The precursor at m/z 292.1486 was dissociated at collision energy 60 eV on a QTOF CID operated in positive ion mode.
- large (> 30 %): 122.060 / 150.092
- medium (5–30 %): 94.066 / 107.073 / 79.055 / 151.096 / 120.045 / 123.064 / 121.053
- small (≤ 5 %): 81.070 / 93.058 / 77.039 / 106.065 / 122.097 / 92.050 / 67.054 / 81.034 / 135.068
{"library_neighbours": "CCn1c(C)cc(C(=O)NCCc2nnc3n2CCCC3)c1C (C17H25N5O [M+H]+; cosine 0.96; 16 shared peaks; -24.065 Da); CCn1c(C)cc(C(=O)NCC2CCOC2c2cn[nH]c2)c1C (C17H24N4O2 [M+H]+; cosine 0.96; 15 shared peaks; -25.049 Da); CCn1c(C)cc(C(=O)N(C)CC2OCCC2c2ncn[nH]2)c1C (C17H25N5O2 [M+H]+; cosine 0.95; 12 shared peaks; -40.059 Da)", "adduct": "[M+H]+", "candidate_formulas": "C10H16F3N7 (-2.1 ppm), C15H21N3OS (+2.7 ppm), C12H19F6N (-2.9 ppm); 21 CHNOPSFCl formulas within 10 ppm", "formula": "C15H21N3OS", "fragments": "150.092 C9H12NO+; 122.060 C7H8NO+; 121.053 C7H7NO+; 120.045 C7H6NO+; 107.073 C7H9N+; 94.066 C6H8N+; 93.058 C6H7N+; 79.055 C6H7+", "groups": "amide, thiazole", "smiles": "s1c(NC(=O)c2cc(C)n(CC)c2C)nc(CC)c1C"}
